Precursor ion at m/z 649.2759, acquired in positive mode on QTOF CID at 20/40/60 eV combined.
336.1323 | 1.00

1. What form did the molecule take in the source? [2M+Na]+
2. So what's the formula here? C17H19N3O3
3. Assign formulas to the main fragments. 336.1323 C17H19N3NaO3+
4. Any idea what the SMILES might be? O=C(NCc1coc(-c2ccccc2)n1)N1C2CCC1COC2
